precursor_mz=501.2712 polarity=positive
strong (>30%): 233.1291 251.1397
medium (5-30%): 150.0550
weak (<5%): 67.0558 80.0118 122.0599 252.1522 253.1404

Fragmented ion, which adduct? [2M+H]+. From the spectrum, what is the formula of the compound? C13H18N2O3. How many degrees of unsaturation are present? 6. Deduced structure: CC1(O)CCN(C(=O)c2onc3c2CCCC3)C1. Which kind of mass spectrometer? Bruker timsTOF Pro 2. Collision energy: 40 eV. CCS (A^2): 219.6.
